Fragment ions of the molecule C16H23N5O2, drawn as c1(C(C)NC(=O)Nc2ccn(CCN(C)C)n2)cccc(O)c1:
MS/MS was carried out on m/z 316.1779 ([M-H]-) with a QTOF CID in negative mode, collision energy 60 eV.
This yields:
119.0499|100 (C8H7O-)
136.0762|32 (C8H10NO-)
120.0459|19 (C7H6NO-)
81.0335|15
121.0522|12 (C5H5N4-)
91.0555|9 (C7H7-)
93.0327|5 (C6H5O-)
117.0336|5 (C8H5O-)
120.0593|5
CCS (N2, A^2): 196.8
